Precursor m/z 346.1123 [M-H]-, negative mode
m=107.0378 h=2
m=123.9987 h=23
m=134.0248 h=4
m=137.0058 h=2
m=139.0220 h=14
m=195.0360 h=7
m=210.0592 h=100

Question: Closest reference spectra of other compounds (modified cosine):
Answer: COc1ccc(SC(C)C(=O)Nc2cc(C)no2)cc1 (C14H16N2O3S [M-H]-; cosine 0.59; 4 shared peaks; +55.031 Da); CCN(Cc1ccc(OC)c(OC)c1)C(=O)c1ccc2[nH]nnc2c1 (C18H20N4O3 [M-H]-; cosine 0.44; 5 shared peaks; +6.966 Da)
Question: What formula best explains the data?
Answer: C18H21NO4S
Question: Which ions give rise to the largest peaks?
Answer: 210.0592 C10H12NO2S-, 139.0220 C7H7OS-, 123.9987 C6H4OS-
Question: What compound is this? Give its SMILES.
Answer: c1c(CNC(=O)C(C)Sc2ccc(OC)cc2)ccc(O)c1OC
Question: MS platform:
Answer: Bruker timsTOF Pro 2
Question: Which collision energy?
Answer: 20/40/60 eV combined
Question: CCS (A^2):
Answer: 177.0
